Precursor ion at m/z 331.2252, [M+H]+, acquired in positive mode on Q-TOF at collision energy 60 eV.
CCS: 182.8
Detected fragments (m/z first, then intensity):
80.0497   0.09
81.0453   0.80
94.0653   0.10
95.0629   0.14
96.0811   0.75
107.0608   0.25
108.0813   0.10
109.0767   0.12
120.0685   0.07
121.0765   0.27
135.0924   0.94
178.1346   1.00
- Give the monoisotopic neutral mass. 330.2168
- Can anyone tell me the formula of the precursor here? C17H27N6O+
- Peak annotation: 178.1346 C10H16N3+, 135.0924 C8H11N2+, 121.0765 C7H9N2+, 109.0767 C6H9N2+, 107.0608 C6H7N2+, 96.0811 C6H10N+, 94.0653 C6H8N+, 81.0453 C4H5N2+
- what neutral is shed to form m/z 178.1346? C7H11N3O
- Neutral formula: C17H26N6O
- Molecular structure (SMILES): Cc1nn(C)c(C)c1NC(=O)C(C)N1CCCC(c2ccn[nH]2)C1
